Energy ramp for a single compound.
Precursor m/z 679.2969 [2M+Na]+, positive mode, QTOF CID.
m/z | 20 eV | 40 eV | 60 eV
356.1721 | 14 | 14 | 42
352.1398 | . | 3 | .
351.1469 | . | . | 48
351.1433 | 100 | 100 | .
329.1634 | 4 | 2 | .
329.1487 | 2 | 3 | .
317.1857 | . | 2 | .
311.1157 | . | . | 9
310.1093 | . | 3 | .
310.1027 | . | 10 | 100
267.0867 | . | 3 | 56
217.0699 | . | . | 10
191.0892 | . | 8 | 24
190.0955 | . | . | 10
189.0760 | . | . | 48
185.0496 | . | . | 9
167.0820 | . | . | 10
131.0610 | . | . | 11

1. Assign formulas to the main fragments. 351.1433 C17H20N4NaO3+, 217.0699 C8H10N4NaO2+
2. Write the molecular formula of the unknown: C17H20N4O3
3. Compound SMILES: C=CCOc1ccccc1C(=O)NCc1nnc(C2CCOC2)[nH]1
